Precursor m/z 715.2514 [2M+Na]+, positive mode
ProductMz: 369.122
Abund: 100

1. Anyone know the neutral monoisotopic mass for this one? 346.1317
2. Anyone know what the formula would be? C21H18N2O3
3. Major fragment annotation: 369.122 C21H18N2NaO3+
4. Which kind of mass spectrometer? Bruker timsTOF Pro 2
5. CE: 20 eV
6. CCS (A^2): 253.1
